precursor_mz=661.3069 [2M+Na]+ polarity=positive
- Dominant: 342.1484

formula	C18H22FNO3
instrument	Bruker timsTOF Pro 2
collision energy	60 eV
ccs	243.5
